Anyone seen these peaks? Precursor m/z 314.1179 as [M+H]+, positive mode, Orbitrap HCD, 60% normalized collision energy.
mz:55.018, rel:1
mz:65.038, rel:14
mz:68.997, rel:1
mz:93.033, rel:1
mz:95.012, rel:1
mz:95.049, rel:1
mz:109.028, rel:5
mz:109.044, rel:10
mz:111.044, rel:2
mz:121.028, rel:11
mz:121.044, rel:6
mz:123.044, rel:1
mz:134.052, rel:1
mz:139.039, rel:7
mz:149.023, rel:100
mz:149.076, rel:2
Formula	C18H16FNO3
Fragments	149.023 C8H5O3+; 121.044 C8H6F+; 121.028 C7H5O2+; 109.044 C7H6F+; 65.038 C5H5+
Smiles	O=C(NCC1(c2ccc(F)cc2)CC1)c1ccc2c(c1)OCO2
